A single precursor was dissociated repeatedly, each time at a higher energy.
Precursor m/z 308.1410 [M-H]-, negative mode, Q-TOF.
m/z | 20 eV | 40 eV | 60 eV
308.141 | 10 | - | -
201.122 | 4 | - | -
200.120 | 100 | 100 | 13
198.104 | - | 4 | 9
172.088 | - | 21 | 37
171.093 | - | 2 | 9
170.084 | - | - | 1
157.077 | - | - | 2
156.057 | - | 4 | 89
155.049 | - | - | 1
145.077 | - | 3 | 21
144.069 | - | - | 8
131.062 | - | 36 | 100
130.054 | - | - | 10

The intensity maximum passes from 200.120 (C12H14N3-) at low energy to 131.062 (C8H7N2-) at high energy.
fragments	200.120 C12H14N3-, 172.088 C10H10N3-, 156.057 C9H6N3-, 145.077 C9H9N2-, 131.062 C8H7N2-
formula	C18H19N3O2
smiles	Cc1ccc2[nH]c(C3CCCN3C(=O)Cc3ccoc3)nc2c1
